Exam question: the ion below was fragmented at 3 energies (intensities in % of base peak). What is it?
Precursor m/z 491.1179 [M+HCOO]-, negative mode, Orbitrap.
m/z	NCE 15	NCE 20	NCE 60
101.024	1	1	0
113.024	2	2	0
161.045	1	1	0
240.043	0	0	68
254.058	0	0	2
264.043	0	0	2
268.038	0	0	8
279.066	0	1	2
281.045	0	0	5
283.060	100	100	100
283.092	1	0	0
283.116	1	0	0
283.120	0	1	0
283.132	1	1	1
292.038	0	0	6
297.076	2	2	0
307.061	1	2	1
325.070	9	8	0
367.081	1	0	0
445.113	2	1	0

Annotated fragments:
283.060 C16H11O5-; 240.043 C14H8O4-
Best-fit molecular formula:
C22H22O10
How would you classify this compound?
Benzenoids > Anthracenes
Structure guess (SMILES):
COc1cc(OC2OC(CO)C(O)C(O)C2O)c2c(c1)C(=O)c1cc(C)cc(O)c1C2=O
Identify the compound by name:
Rheochrysin
